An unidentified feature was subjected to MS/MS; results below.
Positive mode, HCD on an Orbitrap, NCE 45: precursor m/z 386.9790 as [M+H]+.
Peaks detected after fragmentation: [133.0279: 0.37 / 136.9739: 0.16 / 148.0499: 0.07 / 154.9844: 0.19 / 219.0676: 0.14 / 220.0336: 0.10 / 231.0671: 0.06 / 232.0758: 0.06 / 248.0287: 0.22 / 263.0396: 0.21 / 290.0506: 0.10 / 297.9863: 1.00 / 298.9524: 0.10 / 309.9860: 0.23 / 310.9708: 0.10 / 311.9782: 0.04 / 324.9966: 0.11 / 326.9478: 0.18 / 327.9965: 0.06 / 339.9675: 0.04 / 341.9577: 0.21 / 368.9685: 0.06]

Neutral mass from [M+H]+: 386.9790 - 1.0073 = 385.9717 Da.
Allowing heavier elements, C17H11BrN2O2S fits at -1.9 ppm (RDBE 13).
Annotated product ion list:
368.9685 C17H10BrN2OS+, loss of water (H2O)
341.9577 C16H9BrNOS+, loss of CH3NO
290.0506 C17H10N2OS+, loss of BrH2O
263.0396 C16H9NOS+, loss of CH3BrNO
133.0279 C8H5O2+, loss of C9H7BrN2S
Bond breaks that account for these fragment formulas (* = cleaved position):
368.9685 *C(=O)c1ccccc1C(*)Nc1nc(-c2cccc(Br)c2)cs1
133.0279 *C1OC(=O)c2ccccc21
Compound: O=C1OC(Nc2nc(-c3cccc(Br)c3)cs2)c2ccccc21; Formula: C17H11BrN2O2S
